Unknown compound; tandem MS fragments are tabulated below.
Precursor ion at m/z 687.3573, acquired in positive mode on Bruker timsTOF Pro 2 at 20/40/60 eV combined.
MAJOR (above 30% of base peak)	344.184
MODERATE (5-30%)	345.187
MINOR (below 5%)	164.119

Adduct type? [2M+H]+
Determine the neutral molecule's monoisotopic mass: 343.1757
Formula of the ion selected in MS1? C32H43N14O4+
Molecular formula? C16H21N7O2
Sum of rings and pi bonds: 10
Structural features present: nitrile; pyrimidine
Deduced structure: Cn1c(=O)c(C#N)c(NC2CCc3nnc(C(C)C)n3C2)n(C)c1=O
